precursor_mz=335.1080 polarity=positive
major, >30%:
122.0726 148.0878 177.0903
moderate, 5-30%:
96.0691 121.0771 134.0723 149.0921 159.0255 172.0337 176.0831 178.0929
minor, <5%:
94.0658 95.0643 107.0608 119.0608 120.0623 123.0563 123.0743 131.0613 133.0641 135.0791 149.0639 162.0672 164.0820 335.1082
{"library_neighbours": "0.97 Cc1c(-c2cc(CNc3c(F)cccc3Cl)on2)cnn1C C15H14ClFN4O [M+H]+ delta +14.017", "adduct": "[M+H]+", "formula": "C16H16ClFN4O", "fragments": "172.0337 C8H8ClFN+; 96.0691 C5H8N2+", "smiles": "Cc1cc(NCc2cc(-c3cnn(C)c3C)no2)c(Cl)cc1F", "instrument": "Bruker timsTOF Pro 2", "collision_energy": "40 eV", "ccs": "185.8"}
